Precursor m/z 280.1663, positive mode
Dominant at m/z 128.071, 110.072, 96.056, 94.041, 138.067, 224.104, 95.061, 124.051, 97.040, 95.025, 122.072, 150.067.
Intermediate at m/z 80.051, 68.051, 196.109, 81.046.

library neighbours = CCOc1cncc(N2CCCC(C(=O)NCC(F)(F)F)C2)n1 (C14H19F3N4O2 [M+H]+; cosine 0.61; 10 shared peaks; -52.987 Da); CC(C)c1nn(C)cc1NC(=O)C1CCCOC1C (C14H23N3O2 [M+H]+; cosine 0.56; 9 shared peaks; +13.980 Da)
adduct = [M+H]+
candidate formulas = C11H22FN3O4 (-1.5 ppm), C14H21N3O3 (+2.6 ppm), C12H18FN7 (-6.3 ppm), C8H22N7O2P (+6.3 ppm); 11 CHNOPSFCl formulas within 10 ppm
formula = C14H21N3O3
precursor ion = C14H22N3O3+
rdbe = 6
smiles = CC(C)COc1cncc(N2CC3COCC(C2)O3)n1
name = 7-[6-(2-methylpropoxy)pyrazin-2-yl]-3,9-dioxa-7-azabicyclo[3.3.1]nonane
instrument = Bruker timsTOF Pro 2
collision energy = 60 eV
ccs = 168.2
